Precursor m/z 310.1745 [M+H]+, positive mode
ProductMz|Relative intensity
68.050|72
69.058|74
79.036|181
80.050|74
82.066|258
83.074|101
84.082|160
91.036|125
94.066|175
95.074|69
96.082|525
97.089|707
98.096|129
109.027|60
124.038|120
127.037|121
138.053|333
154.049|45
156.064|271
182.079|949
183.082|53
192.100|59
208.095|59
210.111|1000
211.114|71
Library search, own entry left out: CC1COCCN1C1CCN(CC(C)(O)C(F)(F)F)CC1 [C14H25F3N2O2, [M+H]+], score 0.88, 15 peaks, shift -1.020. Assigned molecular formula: C13H22F3N3O2. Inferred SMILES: CC(O)(CN1CCCC(N2CCNCC2=O)C1)C(F)(F)F. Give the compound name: 1-[1-(3,3,3-trifluoro-2-hydroxy-2-methylpropyl)piperidin-3-yl]piperazin-2-one. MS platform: Bruker timsTOF Pro 2. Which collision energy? 60 eV. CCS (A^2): 163.4.
